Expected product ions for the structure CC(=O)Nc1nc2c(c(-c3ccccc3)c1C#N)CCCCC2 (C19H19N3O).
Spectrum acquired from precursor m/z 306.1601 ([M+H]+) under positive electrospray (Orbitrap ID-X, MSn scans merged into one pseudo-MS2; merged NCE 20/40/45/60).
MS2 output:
**weak [below 5%]** 181.076 205.076 208.087 210.102 234.103
**medium [5-30%]** 209.095 222.103
**strong [above 30% of base peak]** 264.149 306.160
